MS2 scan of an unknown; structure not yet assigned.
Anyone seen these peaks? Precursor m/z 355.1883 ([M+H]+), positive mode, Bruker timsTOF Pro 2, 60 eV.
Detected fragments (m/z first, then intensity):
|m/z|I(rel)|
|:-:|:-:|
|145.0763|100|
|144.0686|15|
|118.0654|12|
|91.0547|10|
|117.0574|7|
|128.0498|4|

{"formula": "C18H22N6O2", "smiles": "N(C(C)=O)C1(c2nc(C)no2)CCN(Cc2ccc3c(c2)ncn3C)C1"}
